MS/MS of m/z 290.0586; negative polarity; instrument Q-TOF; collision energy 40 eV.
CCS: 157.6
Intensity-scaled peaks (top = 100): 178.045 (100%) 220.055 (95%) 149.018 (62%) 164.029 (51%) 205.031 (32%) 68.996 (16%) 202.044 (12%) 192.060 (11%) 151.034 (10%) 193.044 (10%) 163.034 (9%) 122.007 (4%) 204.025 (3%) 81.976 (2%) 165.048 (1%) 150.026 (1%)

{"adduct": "[M-H]-", "neutral_mass": "291.0653", "formula": "C11H12F3N3OS", "rdbe": "6", "groups": "alcohol; thiophene; pyrimidine; trifluoromethyl", "smiles": "Cc1csc2ncnc(NCC(C)(O)C(F)(F)F)c12"}
